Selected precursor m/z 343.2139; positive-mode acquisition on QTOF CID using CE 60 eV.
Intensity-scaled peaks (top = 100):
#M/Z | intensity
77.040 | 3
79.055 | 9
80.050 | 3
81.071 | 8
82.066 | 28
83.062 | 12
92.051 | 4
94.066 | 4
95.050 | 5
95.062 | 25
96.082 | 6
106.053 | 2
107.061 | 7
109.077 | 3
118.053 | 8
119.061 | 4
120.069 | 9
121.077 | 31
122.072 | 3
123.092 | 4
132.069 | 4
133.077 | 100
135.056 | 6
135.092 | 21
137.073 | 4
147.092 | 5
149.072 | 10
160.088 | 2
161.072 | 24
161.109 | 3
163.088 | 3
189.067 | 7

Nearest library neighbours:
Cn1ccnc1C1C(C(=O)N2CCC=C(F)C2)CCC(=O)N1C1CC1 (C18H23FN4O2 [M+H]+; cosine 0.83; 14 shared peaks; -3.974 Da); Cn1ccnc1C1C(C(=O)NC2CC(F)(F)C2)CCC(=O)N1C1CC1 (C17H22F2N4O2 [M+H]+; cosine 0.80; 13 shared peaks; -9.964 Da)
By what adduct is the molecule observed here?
[M+H]+
So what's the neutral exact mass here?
342.2056
Proposed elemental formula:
C19H26N4O2
Precursor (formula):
C19H27N4O2+
Main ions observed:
161.072 C9H9N2O+, 149.072 C8H9N2O+, 135.092 C8H11N2+, 133.077 C8H9N2+, 121.077 C7H9N2+, 95.062 C5H7N2+, 83.062 C4H7N2+, 82.066 C5H8N+
What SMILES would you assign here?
CC1=CCN(C(=O)C2CCC(=O)N(C3CC3)C2c2nccn2C)CC1
